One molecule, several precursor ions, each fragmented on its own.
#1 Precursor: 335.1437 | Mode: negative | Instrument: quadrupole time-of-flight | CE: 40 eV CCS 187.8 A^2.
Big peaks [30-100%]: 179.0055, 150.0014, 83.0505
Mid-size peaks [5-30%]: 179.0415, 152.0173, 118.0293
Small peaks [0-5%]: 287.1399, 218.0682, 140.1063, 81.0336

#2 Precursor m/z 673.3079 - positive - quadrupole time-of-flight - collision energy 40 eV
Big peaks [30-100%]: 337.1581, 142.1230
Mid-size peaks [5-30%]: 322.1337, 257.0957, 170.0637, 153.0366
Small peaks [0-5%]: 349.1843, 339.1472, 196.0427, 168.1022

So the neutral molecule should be 336.1510 from 335.1437 as [M-H]-; 336.1503 from 673.3079 as [2M+H]+.
Which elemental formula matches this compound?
C17H24N2O3S
Peak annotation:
from the [M-H]- precursor, 179.0415 C9H9NOS-; 179.0055 C8H5NO2S-; 152.0173 C7H6NOS-; 150.0014 C7H4NOS-; 83.0505 C5H7O-
Structure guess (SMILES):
CS(=O)c1ccc(CNC(=O)N2CCOC3(CCCC3)C2)cc1
